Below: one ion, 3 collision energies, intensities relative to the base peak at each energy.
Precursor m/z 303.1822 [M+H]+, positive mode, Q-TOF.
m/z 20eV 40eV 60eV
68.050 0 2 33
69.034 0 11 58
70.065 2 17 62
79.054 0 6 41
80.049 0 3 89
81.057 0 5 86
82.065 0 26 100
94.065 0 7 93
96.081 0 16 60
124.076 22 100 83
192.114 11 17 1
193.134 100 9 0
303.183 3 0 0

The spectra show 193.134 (C11H17N2O+) as the strongest signal at low energy, with 82.065 (C5H8N+) taking its place at high energy.
Question: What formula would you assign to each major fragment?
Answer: 193.134 C11H17N2O+; 192.114 C10H14N3O+; 124.076 C7H10NO+; 96.081 C6H10N+; 94.065 C6H8N+; 82.065 C5H8N+; 81.057 C5H7N+; 80.049 C5H6N+
Question: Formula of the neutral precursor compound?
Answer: C16H22N4O2
Question: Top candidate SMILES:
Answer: CC(C)c1cnc(CN2CCCC2c2noc(C3CC3)n2)o1
